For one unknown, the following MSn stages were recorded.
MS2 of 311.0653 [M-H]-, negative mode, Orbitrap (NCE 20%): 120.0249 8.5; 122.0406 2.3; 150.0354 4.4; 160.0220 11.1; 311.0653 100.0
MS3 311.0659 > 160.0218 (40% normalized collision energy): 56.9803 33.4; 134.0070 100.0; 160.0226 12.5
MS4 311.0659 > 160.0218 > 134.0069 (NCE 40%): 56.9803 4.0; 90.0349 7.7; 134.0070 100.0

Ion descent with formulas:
C17H12FN2OS- -(C8H6FNO)-> C9H6NS- -(C2H2)-> C7H4NS-
Question: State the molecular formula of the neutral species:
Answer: C17H13FN2OS
Question: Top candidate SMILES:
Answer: c1(F)ccc(CNC(=O)c2ccc(-c3ccsc3)nc2)cc1
Question: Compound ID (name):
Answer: N-[(4-FLUOROPHENYL)METHYL]-6-(THIOPHEN-3-YL)PYRIDINE-3-CARBOXAMIDE
